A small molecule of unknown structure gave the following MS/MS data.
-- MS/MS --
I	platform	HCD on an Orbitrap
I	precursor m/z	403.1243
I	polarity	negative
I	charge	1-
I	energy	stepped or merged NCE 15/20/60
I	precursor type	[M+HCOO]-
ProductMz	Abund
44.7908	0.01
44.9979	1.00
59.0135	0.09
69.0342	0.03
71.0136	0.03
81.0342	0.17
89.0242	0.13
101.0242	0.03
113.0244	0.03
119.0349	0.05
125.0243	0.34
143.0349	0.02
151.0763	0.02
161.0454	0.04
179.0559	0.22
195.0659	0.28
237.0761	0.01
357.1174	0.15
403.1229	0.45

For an [M+HCOO]- ion, the uncharged species has mass 403.1243 - 44.9982 = 358.1261 Da.
Mass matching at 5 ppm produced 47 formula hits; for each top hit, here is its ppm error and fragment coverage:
C14H24F2O6S -0.2 ppm, 100%
C10H15FN10O4 -0.2 ppm, 100%
C16H22O9 -0.8 ppm, 100%
C13H14N10O3 +3.0 ppm, 100%
Result: C16H22O9 (-0.8 ppm, RDBE 6). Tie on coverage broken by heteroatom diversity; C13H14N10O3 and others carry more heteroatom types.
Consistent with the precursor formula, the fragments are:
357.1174 C16H21O9-, loss of formic acid from the adduct (CH2O2)
195.0659 C10H11O4-, loss of C7H12O7
179.0559 C6H11O6-, loss of C11H12O5
125.0243 C6H5O3-, loss of C11H18O8
89.0242 C3H5O3-, loss of C14H18O8
81.0342 C5H5O-, loss of C12H18O10
44.9979 CHO2-, loss of C16H22O9
Assigned: Sweroside / C16H22O9 / C=CC1C(OC2OC(CO)C(O)C(O)C2O)OC=C2C(=O)OCCC21
Into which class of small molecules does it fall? Carbohydrates and carbohydrate conjugates
Organisms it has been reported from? Swertia japonica, Lonicera japonica, Gentiana lutea, Swertia punicea and 72 more
